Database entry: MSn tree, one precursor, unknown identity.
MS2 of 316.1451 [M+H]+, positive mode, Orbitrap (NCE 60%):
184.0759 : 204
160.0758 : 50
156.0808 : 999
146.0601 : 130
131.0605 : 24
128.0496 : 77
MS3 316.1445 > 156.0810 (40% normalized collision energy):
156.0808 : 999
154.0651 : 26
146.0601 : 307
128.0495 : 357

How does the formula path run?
C20H18N3O+ -(C9H8N2O)-> C11H10N+
1. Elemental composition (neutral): C20H17N3O
2. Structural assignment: O=C(CCc1ccc2ccccc2n1)Nc1cccc2cc[nH]c12
